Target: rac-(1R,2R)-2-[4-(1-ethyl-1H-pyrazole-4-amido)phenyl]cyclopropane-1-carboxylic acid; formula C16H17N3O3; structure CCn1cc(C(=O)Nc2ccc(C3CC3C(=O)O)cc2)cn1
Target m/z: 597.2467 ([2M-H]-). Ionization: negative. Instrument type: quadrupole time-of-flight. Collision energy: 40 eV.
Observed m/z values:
254.131[20] [C15H16N3O-] / 298.120[100] [C16H16N3O3-]
CCS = 241.2
